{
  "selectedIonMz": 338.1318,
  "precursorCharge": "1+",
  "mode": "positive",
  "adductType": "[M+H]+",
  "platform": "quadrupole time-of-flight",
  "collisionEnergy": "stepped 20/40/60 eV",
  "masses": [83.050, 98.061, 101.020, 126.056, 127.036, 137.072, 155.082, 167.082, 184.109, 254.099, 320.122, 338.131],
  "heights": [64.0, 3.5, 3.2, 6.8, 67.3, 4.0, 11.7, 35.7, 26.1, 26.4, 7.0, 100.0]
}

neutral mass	337.1238
formula	C16H17F2N3O3
neutral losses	H2O (water) to 320.122
rdbe	9
smiles	C1(CNC(=O)Cc2cccc(F)c2F)CCOC1c1nc(C)no1
